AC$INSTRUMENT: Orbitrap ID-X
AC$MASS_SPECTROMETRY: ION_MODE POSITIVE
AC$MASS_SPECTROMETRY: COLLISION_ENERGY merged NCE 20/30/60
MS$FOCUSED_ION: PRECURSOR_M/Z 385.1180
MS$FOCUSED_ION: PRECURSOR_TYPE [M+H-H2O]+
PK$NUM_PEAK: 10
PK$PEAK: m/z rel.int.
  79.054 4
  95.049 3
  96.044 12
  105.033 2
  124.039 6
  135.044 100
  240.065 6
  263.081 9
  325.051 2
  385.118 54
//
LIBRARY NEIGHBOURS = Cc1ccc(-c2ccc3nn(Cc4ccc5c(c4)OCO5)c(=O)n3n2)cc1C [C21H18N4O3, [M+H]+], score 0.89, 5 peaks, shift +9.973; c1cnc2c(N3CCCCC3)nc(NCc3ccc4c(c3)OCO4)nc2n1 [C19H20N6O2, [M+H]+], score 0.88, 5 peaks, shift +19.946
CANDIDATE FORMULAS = C14H28FN2O4PS2 (+0.2 ppm), C23H18N2O5 (-0.7 ppm), C20H22ClF3O3 (+0.8 ppm), C16H32ClO3PS2 (-1.5 ppm), C16H23F5N2S2 (-2.5 ppm); 92 CHNOPSFCl formulas within 5 ppm
FORMULA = C23H18N2O5
PRECURSOR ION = C23H17N2O4+
GROUPS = lactam; ketone; alcohol; benzene ring; pyridine
NAME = 1-(1,3-benzodioxol-5-ylmethyl)-3-hydroxy-3-[2-oxo-2-(2-pyridinyl)ethyl]-1,3-dihydro-2H-indol-2-one
SMILES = c1cccc(C(=O)CC2(O)C(=O)N(Cc3ccc4c(c3)OCO4)c3ccccc32)n1
